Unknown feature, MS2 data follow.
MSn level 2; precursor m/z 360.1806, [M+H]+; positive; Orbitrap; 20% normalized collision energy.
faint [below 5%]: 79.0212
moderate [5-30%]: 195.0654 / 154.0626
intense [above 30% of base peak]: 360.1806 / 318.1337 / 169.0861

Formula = C20H25NO5
Groups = amide; phenol; methoxy; benzene ring
Smiles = COc1cc(C(=O)Nc2cc(C)c(O)cc2C(C)C)cc(OC)c1OC
